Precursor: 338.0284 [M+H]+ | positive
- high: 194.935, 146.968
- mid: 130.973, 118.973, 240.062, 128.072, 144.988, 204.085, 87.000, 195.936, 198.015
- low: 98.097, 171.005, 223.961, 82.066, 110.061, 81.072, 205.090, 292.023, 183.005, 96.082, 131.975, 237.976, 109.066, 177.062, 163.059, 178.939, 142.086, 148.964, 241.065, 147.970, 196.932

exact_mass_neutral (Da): 337.0209
Formulas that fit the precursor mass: C12H16ClNO4S2 (+0.6 ppm), C15H10Cl2FN3O (+7.8 ppm), C10H5ClFN9O2 (-8.2 ppm); 100 CHNOPSFCl formulas within 10 ppm
Based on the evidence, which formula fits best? C12H16ClNO4S2
Total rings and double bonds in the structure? 5
Putative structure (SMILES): Cc1cc(S(=O)(=O)N2CC(C(=O)O)CCC2C)sc1Cl
Which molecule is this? rac-(3R,6S)-1-[(5-chloro-4-methylthiophen-2-yl)sulfonyl]-6-methylpiperidine-3-carboxylic acid
Which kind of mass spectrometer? Bruker timsTOF Pro 2
Collision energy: 40 eV
CCS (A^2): 166.6
